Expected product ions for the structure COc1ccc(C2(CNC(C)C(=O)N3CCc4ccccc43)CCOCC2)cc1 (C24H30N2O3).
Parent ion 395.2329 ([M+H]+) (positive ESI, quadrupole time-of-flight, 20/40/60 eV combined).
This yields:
m/z | Intensity (%)
:--- | :---
91.055 | 6
115.055 | 4
120.081 | 39
121.065 | 71
127.055 | 5
129.070 | 5
131.050 | 5
144.058 | 34
146.073 | 14
157.065 | 4
158.073 | 15
159.081 | 68
161.097 | 24
172.089 | 16
175.112 | 9
187.112 | 69
191.119 | 40
205.123 | 23
248.165 | 90
395.234 | 100
Ion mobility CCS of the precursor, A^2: 202.6
